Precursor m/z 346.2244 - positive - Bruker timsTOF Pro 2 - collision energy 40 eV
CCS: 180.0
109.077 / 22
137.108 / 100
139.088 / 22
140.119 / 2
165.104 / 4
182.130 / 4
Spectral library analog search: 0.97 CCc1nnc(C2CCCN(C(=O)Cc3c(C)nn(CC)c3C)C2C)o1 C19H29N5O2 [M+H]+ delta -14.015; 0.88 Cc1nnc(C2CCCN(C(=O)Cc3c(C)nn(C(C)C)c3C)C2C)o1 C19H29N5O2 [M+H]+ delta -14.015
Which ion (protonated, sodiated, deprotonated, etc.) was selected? [M+H]+
Neutral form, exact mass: 345.2165
Assigned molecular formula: C18H27N5O2
Peak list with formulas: 139.088 C7H11N2O+; 137.108 C8H13N2+; 109.077 C6H9N2+
Which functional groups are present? amide, piperidine, pyrazole
Which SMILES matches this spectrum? CCn1nc(C)c(CC(=O)N2CCCC(c3nnc(C)o3)C2C)c1C
